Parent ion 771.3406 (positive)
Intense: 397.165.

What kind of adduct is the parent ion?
[2M+Na]+
Give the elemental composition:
C19H23FN4O3
What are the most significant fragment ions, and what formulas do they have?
397.165 C19H23FN4NaO3+
Instrument:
Bruker timsTOF Pro 2
Which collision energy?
20 eV
Collision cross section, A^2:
267.9
